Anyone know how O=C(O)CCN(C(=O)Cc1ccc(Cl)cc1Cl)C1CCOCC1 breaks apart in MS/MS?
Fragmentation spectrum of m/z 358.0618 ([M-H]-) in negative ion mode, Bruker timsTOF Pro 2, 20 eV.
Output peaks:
- high, > 30 %: 172.098 [C8H14NO3-]
- mid, 5–30 %: 184.957 [C8H3Cl2O-]
- low, ≤ 5 %: 157.040
Ion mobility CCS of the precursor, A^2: 194.2
